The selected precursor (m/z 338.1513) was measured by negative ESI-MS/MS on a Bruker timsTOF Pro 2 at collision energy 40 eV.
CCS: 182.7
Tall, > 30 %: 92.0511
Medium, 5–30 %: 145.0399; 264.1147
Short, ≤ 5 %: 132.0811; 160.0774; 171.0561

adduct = [M-H]-
formula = C19H21N3O3
smiles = C(C)N(Cc1ncccc1C(=O)O)C1CCN(c2ccccc2)C1=O
name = 2-{[ethyl(2-oxo-1-phenylpyrrolidin-3-yl)amino]methyl}pyridine-3-carboxylic acid
